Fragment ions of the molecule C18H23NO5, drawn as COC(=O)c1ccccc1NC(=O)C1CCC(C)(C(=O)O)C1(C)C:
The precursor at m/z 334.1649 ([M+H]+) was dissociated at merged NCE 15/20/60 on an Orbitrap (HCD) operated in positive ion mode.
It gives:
152.0705:100[C8H10NO2+] 109.1008:78[C8H13+] 120.0441:62[C7H6NO+] 155.1065:36[C9H15O2+] 183.1017:17[C10H15O3+] 67.0538:11[C5H7+] 137.0959:6[C9H13O+]
